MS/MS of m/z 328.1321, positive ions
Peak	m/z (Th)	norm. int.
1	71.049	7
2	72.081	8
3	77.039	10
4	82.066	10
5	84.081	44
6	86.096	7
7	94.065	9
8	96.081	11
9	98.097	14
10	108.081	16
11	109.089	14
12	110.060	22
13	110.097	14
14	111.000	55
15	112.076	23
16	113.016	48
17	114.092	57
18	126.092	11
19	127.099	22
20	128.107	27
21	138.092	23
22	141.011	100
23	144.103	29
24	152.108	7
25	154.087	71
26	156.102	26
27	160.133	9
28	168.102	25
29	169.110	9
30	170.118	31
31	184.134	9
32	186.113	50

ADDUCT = [M+H]+
FORMULA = C16H22ClNO4
GROUPS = amide, methoxy, benzene ring, morpholine, aryl chloride
SMILES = COCC1CN(C(=O)COc2ccc(Cl)cc2)CC(C)(C)O1
NAME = 2-(4-chlorophenoxy)-1-[6-(methoxymethyl)-2,2-dimethylmorpholin-4-yl]ethan-1-one
INSTRUMENT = Bruker timsTOF Pro 2
COLLISION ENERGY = 40 eV
CCS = 182.5
